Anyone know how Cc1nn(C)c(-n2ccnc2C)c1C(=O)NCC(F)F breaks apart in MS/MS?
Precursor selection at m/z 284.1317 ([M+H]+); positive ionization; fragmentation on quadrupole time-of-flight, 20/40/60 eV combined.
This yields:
92.050[7] 106.047[6] 119.059[17] 134.072[7] 135.059[5] 162.067[17] 203.093[18] 284.132[100]
CCS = 162.2
